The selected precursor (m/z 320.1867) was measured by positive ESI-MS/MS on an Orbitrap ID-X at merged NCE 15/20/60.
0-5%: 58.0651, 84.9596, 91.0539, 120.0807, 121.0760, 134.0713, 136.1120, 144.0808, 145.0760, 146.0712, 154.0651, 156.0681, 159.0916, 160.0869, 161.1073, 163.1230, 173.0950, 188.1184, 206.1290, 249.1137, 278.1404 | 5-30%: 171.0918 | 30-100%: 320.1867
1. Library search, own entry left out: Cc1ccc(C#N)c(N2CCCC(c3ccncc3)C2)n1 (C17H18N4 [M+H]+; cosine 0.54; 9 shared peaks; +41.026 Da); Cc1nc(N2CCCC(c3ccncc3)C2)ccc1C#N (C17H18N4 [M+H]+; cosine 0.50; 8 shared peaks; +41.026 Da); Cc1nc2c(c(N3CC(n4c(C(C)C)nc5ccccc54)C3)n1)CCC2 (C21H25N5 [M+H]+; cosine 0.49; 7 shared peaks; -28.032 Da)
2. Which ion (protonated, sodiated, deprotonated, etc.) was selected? [M+H]+
3. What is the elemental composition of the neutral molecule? C19H21N5
4. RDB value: 12
5. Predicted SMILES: Cc1ccc(-c2nc3nc4c(c(N5CCCC5)n3n2)CCC4)cc1
